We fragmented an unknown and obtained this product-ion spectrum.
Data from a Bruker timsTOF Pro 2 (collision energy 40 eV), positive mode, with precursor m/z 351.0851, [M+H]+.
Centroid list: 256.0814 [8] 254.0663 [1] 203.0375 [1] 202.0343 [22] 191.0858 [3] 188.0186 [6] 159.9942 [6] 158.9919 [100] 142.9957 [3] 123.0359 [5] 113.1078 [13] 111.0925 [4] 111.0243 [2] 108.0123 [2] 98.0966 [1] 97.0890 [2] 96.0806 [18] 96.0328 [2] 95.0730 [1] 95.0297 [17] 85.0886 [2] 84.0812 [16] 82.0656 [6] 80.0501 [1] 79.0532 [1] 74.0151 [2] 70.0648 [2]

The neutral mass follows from [M+H]+ as 351.0851 - 1.0073 = 350.0778 Da.
Of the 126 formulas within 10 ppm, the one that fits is C13H19FN2O4S2 (+2.3 ppm, RDBE 5).
Diagnostic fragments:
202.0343 C8H9FNO2S+, loss of C5H11NO2S
188.0186 C7H7FNO2S+, loss of C6H13NO2S
158.9919 C6H4FO2S+, loss of C7H16N2O2S
113.1078 C6H13N2+, loss of C7H7FO4S2
96.0806 C6H10N+, loss of C7H10FNO4S2
95.0297 C6H4F+, loss of C7H16N2O4S2
84.0812 C5H10N+, loss of C8H10FNO4S2; tetrahydropyridinium (piperidine type)
Portions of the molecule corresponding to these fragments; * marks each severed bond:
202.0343 *CCN(*)S(=O)(=O)c1ccccc1F
188.0186 *CN(*)S(=O)(=O)c1ccccc1F
158.9919 *S(=O)(=O)c1ccccc1F
113.1078 *NCC1CCCCN1*
Identification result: N-{[1-(2-fluorobenzenesulfonyl)piperidin-2-yl]methyl}methanesulfonamide (C13H19FN2O4S2) with SMILES CS(=O)(=O)NCC1CCCCN1S(=O)(=O)c1ccccc1F.
